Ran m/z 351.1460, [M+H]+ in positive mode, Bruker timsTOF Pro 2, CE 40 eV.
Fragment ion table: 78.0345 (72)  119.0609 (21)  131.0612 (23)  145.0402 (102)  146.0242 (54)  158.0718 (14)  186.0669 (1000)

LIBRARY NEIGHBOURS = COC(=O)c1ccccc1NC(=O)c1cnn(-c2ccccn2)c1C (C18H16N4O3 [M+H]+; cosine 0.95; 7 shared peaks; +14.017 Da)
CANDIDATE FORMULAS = C16H25ClF2N2S (-2.2 ppm), C19H18N4O3 (+2.4 ppm), C10H24ClFN4O6 (+5.4 ppm); 74 CHNOPSFCl formulas within 10 ppm
FORMULA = C19H18N4O3
PRECURSOR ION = C19H19N4O3+
SMILES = c1cccc(C(=O)OCC)c1NC(=O)c1cnn(-c2ccccn2)c1C
